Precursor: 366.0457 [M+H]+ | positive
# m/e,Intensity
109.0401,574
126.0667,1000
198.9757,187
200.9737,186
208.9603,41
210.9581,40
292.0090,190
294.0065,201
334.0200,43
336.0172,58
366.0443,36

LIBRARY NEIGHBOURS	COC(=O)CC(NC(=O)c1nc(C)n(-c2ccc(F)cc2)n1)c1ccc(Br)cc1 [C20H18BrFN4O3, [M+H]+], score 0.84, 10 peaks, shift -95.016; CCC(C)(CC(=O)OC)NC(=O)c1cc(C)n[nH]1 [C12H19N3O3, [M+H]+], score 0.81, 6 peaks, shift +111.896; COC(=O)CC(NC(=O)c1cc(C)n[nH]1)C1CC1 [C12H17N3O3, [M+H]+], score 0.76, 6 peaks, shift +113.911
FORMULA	C15H16BrN3O3
FRAGMENTS	334.0200 C14H13BrN3O2+, 292.0090 C12H11BrN3O+, 198.9757 C8H8BrO+, 126.0667 C5H8N3O+, 109.0401 C5H5N2O+
SMILES	c1(C)cc(C(=O)NC(CC(=O)OC)c2cccc(Br)c2)[nH]n1
INSTRUMENT	Bruker timsTOF Pro 2
COLLISION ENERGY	20 eV
CCS	178.8
